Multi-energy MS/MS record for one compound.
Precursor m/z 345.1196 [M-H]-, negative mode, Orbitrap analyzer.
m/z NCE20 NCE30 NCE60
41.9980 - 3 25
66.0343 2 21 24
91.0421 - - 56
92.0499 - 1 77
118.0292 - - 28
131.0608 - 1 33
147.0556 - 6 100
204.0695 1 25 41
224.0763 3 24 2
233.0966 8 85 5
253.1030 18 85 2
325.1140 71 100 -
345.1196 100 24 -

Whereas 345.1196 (C14H19F2N4O2S-) is the most intense fragment under gentle conditions, 147.0556 (C8H7N2O-) prevails under harsh ones.
Which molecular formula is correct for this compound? C14H20F2N4O2S. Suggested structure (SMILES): C1N(C(=O)Nc2ccc(S(=O)(=NC)N(C)C)cc2)CCC1(F)F. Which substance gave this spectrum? 3,3-difluoro-N-[4-(trimethyl-S-aminosulfonimidoyl)phenyl]pyrrolidine-1-carboxamide.
